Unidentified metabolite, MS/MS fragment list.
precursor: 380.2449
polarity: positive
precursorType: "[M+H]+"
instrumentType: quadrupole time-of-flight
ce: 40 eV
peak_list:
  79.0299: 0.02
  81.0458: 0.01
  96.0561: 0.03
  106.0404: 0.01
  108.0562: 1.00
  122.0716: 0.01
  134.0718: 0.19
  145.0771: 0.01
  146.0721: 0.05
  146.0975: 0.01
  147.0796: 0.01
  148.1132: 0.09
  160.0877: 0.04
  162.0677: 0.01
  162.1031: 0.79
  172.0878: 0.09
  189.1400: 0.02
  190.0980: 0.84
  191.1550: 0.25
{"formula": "C22H29N5O", "smiles": "Cc1ccc(C)c(N2CCN(C(=O)C3CCN(c4cnccn4)CC3)CC2)c1"}
